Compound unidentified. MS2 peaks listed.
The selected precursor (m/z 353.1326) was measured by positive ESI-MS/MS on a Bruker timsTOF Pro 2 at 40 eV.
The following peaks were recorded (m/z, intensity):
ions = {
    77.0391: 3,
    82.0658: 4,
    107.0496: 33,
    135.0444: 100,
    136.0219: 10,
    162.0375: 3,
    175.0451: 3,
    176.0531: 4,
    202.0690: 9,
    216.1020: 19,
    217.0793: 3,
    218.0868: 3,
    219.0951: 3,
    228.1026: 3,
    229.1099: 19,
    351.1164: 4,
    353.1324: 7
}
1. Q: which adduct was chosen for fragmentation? [M+H]+
2. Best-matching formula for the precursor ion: C20H21N2O2S+
3. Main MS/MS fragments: 216.1020 C13H14NO2+; 135.0444 C8H7O2+; 107.0496 C7H7O+
4. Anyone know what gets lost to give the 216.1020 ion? C7H7NS
5. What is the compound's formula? C20H20N2O2S
6. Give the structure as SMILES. O=C(O)c1ccc(CN2CCC(c3nc4ccccc4s3)CC2)cc1
